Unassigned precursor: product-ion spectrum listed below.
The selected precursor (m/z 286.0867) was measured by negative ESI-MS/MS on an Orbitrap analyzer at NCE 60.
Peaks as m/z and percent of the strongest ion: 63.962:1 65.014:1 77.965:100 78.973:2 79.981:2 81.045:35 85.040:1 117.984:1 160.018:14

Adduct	[M-H]-
Neutral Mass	287.0940
Precursor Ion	C11H16N3O4S-
Fragments	160.018 C4H6N3O2S-, 81.045 C4H5N2-, 77.965 NO2S-
Formula	C11H17N3O4S
Groups	carboxylic acid; sulfonamide; pyrazole
Smiles	c1(S(=O)(=O)NCC2(C(=O)O)CCCC2)cnn(C)c1
